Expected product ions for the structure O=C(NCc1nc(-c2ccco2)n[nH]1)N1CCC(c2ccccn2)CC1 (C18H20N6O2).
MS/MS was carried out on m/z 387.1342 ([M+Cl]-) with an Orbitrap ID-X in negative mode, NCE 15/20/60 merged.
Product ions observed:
small peaks | 59.0133
mid-size peaks | 341.1082
big peaks | 351.1572 / 189.0411 / 41.9981
